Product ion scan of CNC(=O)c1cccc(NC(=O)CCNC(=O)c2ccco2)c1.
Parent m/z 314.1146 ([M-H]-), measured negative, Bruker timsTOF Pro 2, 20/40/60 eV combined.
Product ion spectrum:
Major (30-100%):
149.072 203.082 314.115
Moderate (5-30%):
92.051
Minor (0-5%):
110.024 146.061
Collision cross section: 178.5
